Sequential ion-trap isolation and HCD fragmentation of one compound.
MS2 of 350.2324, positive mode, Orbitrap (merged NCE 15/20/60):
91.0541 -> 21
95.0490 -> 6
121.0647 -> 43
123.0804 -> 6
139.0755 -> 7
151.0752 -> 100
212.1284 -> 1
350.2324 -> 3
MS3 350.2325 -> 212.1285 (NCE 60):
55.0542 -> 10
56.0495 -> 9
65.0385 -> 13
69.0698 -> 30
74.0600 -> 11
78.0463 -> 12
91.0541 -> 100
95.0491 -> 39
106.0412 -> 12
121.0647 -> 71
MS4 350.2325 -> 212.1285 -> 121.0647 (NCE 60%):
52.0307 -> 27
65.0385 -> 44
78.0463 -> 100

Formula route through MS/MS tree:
C20H32NO4+ -(C9H14O)-> C11H18NO3+ -(C3H9NO2)-> C8H9O+
1. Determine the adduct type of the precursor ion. [M+H]+
2. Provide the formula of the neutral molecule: C20H31NO4
3. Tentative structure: COc1ccc(OC)c(CN(CCO)C(=O)CC2CCCCCC2)c1
